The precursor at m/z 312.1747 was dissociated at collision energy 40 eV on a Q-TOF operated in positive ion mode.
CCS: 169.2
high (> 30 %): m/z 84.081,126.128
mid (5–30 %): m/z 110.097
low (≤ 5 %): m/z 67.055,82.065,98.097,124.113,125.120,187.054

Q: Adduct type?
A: [M+H]+
Q: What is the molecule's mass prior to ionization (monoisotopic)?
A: 311.1667
Q: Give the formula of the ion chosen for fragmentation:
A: C15H26N3O2S+
Q: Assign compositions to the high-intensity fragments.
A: 126.128 C8H16N+, 110.097 C7H12N+, 84.081 C5H10N+, 82.065 C5H8N+
Q: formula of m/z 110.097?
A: C7H12N+
Q: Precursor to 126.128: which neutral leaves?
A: C7H10N2O2S
Q: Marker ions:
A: 84.081 = tetrahydropyridinium (piperidine type)
Q: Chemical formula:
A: C15H25N3O2S
Q: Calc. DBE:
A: 5
Q: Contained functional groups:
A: tertiary amine, sulfonamide, pyridine, piperidine
Q: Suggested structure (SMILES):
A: Cc1ccncc1S(=O)(=O)N(C)C1CCN(C(C)C)CC1
